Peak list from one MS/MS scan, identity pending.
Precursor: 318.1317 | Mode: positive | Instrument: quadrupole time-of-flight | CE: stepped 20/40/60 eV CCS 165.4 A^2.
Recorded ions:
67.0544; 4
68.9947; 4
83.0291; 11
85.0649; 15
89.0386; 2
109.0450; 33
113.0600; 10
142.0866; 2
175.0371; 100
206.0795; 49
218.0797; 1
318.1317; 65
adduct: [M+H]+
formula: C15H18F3NO3
smiles: CN(Cc1cccc(OC(F)(F)F)c1)C(=O)C1CCCOC1
